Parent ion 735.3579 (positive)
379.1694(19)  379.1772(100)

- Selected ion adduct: [2M+Na]+
- what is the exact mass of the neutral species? 356.1848
- Write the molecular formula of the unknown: C19H24N4O3
- MS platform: Bruker timsTOF Pro 2
- Energy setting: stepped 20/40/60 eV
